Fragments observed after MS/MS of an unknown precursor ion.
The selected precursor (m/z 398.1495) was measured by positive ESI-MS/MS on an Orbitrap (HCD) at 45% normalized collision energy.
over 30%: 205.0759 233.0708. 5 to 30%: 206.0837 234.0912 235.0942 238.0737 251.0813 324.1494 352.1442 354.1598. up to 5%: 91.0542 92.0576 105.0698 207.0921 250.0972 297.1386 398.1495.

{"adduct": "[M+H]+", "formula": "C24H19N3O3", "class": "Organic acids and derivatives > Carboxylic acids and derivatives > Amino acids, peptides, and analogues", "smiles": "O=C(NC(Cc1ccccc1)C(=O)O)c1cc(-c2ccccn2)nc2ccccc12"}
